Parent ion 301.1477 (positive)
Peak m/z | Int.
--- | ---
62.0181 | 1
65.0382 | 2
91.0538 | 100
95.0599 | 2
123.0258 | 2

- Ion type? [M+H]+
- Which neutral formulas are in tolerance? C8H24N6O2S2 (+0.7 ppm), C16H20N4S (-1.5 ppm), C15H24O4S (+3.0 ppm); 14 CHNOPSFCl formulas within 5 ppm
- Which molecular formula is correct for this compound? C16H20N4S
- Identify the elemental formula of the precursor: C16H21N4S+
- Which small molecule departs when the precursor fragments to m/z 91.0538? C9H14N4S
- Double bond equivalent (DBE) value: 9
- SMILES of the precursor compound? C1C2CN(Cc3ccccc3)CC2CN1c1nc(C)ns1
- Instrument: Orbitrap ID-X
- CE: 60% (normalized)
